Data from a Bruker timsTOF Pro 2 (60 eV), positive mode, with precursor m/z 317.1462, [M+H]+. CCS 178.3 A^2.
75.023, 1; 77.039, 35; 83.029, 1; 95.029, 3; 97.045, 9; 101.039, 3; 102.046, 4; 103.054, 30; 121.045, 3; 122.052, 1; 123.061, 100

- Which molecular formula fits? C18H18F2N2O
- Any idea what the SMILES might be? Cc1cc(CNC2CCN(c3ccccc3F)C2=O)ccc1F
